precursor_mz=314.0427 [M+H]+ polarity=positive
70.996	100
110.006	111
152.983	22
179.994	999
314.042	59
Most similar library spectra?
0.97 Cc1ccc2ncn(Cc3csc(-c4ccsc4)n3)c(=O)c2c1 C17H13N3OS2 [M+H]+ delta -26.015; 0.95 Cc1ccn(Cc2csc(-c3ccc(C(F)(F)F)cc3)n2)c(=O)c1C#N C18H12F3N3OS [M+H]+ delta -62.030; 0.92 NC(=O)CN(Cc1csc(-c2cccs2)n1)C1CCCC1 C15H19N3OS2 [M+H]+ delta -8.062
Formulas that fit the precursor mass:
C6H11F4N3O5S (-0.4 ppm), C15H11N3OS2 (+3.4 ppm), C19H7NO4 (-6.7 ppm); 78 CHNOPSFCl formulas within 10 ppm
Provide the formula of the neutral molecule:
C15H11N3OS2
Precursor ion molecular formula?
C15H12N3OS2+
Note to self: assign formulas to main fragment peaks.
179.994 C8H6NS2+
What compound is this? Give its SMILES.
Cc1ccn(Cc2csc(-c3ccsc3)n2)c(=O)c1C#N
Which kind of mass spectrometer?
Bruker timsTOF Pro 2
Collision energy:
20/40/60 eV combined
Collision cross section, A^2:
171.8
